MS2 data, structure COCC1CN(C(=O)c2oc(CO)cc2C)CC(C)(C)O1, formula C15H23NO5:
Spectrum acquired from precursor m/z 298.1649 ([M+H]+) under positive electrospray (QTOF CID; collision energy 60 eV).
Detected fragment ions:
[139.039,100]; [83.049,81]; [109.029,9]; [91.054,7]; [84.081,5];
[77.038,4]; [111.045,4]; [79.054,3]
CCS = 166.6
